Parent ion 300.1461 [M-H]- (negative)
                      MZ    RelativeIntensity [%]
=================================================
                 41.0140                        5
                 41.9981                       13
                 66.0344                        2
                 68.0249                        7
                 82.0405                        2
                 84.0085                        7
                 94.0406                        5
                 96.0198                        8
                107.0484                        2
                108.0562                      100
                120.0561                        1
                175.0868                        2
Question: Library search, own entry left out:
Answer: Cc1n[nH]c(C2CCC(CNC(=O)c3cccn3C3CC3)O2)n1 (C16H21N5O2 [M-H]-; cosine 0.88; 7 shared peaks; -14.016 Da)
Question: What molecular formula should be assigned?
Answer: C15H19N5O2
Question: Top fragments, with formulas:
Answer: 108.0562 C5H6N3-, 96.0198 C3H2N3O-, 84.0085 C3H2NO2-, 68.0249 C2H2N3-, 41.9981 CNO-
Question: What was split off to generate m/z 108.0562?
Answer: C10H12N2O2
Question: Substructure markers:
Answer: 41.9981 = cyanate
Question: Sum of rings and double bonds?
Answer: 9
Question: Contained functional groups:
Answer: amide; pyridine
Question: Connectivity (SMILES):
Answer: CCc1cnccc1C(=O)NCC1CCC(c2ncn[nH]2)O1
Question: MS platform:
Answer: Orbitrap ID-X
Question: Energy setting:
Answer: NCE 60%
